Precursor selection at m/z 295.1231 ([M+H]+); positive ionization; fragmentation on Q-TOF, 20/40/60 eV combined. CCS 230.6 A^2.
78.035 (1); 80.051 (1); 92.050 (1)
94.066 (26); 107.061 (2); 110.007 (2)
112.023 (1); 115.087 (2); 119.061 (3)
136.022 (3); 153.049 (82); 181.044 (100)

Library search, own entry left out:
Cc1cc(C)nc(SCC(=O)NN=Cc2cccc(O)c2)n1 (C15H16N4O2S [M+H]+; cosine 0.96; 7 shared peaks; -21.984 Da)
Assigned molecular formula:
C13H18N4O2S
What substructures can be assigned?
amide, thioether, pyrrolidine, pyrimidine
What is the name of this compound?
1-{2-[(4,6-dimethylpyrimidin-2-yl)sulfanyl]acetyl}pyrrolidine-2-carboxamide
Structure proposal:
Cc1cc(C)nc(SCC(=O)N2CCCC2C(N)=O)n1
